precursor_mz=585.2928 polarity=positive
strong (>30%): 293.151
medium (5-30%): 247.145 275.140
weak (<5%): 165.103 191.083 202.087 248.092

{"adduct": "[2M+H]+", "formula": "C15H20N2O4", "smiles": "CN(C)C(=O)c1ccc(NC(=O)CC(C)(C)C(=O)O)cc1", "instrument": "Bruker timsTOF Pro 2", "collision_energy": "40 eV", "ccs": "229.1"}
